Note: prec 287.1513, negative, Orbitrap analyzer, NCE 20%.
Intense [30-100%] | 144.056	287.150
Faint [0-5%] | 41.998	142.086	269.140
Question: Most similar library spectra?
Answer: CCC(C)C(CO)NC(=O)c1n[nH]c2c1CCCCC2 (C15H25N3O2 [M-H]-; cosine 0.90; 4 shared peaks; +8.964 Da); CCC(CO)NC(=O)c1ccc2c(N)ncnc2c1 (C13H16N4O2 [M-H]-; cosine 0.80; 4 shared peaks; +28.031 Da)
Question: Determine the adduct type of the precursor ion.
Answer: [M-H]-
Question: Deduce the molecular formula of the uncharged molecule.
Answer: C15H20N4O2
Question: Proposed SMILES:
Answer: CCC(C)C(CO)NC(=O)c1cc(-c2ccccn2)n[nH]1
